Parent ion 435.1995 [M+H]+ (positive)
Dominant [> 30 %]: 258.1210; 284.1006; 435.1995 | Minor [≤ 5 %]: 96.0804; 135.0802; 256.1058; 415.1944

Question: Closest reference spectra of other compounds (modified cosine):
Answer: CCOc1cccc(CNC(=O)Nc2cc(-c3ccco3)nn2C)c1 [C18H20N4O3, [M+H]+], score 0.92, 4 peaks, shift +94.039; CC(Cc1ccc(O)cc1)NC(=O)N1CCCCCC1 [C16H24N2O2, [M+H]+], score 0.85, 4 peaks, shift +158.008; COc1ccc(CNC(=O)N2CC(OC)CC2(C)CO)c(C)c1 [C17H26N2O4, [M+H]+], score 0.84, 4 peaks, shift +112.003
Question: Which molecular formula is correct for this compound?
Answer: C22H25F3N4O2
Question: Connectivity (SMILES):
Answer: COc1ccc(CCNC(=O)N2CCC3CN(c4ccc(C(F)(F)F)cn4)CC32)cc1
Question: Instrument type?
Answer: Orbitrap ID-X
Question: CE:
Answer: 20% (normalized)
